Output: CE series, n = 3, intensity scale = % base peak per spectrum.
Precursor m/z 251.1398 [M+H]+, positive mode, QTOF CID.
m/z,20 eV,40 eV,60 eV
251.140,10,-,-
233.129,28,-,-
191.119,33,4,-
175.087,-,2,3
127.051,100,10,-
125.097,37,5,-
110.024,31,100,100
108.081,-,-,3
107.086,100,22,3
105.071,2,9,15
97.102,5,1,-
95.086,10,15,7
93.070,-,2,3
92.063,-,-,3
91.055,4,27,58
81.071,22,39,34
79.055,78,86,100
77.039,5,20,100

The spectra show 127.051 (C5H7N2O2+) as the strongest signal at low energy, with 110.024 (C5H4NO2+) taking its place at high energy.
{"fragments": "233.129 C13H17N2O2+, 191.119 C11H15N2O+, 127.051 C5H7N2O2+, 125.097 C8H13O+, 110.024 C5H4NO2+, 107.086 C8H11+, 105.071 C8H9+, 95.086 C7H11+", "formula": "C13H18N2O3", "name": "5-methyl-N-{1-oxaspiro[4.4]nonan-4-yl}-1,2-oxazole-3-carboxamide", "smiles": "Cc1cc(C(=O)NC2CCOC23CCCC3)no1"}
